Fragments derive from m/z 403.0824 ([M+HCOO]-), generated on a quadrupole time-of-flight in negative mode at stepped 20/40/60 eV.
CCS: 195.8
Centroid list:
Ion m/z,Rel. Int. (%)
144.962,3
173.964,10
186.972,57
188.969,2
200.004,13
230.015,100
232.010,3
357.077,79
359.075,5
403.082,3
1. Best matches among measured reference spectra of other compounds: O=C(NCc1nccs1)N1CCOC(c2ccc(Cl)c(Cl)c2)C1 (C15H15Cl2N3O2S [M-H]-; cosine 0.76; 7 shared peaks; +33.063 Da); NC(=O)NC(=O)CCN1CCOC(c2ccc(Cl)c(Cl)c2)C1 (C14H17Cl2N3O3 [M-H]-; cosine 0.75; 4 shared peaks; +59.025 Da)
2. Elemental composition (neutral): C16H20Cl2N2O3
3. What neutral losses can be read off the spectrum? CH2O2 (formic acid from the adduct) to 357.077
4. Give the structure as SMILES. O=C(NC1CCOCC1)N1CCOC(c2ccc(Cl)c(Cl)c2)C1
5. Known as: 2-(3,4-dichlorophenyl)-N-(oxan-4-yl)morpholine-4-carboxamide
